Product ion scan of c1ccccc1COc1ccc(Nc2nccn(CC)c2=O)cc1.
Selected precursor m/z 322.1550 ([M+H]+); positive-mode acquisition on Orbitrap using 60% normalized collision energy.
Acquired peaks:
{"peak_list": [[65.0385,4,"C5H5+"],[91.0541,100,"C7H7+"],[174.0664,26,"C9H8N3O+"],[175.0742,4],[186.1028,2,"C11H12N3+"],[190.0977,5,"C10H12N3O+"],[202.0616,6,"C10H8N3O2+"],[202.0976,33,"C11H12N3O+"],[203.1056,8],[230.0928,5,"C12H12N3O2+"]]}
